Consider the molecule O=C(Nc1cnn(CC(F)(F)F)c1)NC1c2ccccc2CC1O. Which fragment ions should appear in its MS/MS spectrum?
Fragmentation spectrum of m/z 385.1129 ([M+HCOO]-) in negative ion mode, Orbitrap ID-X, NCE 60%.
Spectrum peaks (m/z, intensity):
41.9981=0.52
44.0137=0.05
44.9977=0.38
81.0327=0.05
97.0203=0.05
122.0155=0.13
128.0501=0.17
130.0419=0.06
130.0656=0.33
143.0056=0.18
146.0605=1.00
148.0762=0.19
156.0449=0.13
163.0119=0.06
170.0165=0.20
174.0554=0.18
